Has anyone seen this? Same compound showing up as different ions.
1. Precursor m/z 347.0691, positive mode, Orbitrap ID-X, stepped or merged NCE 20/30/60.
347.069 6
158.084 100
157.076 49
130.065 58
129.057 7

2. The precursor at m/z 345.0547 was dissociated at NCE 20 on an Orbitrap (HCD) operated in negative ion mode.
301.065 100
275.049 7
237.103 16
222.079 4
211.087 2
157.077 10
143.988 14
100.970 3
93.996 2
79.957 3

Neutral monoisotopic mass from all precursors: 346.0618 from 347.0691 as [M+H]+, 346.0620 from 345.0547 as [M-H]-.
FORMULA	C16H14N2O5S
FRAGMENTS	from the [M+H]+ precursor, 158.084 C10H10N2+, 157.076 C10H9N2+, 130.065 C9H8N+, 129.057 C9H7N+
SMILES	Cc1oc(C(=O)O)cc1S(=O)(=O)N(C)c1cccc2cccnc12
